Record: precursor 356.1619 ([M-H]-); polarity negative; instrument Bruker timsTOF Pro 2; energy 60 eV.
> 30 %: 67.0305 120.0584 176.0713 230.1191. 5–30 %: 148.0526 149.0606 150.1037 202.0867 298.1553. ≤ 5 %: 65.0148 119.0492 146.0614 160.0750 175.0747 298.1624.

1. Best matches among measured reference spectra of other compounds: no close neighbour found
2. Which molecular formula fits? C19H23N3O4
3. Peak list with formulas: 230.1191 C14H16NO2-; 120.0584 C6H6N3-; 67.0305 C3H3N2-
4. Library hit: 2-{2,6-dimethyl-4-[3-(1H-pyrazol-1-yl)piperidine-1-carbonyl]phenoxy}acetic acid
5. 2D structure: Cc1cc(C(=O)N2CCCC(n3cccn3)C2)cc(C)c1OCC(=O)O
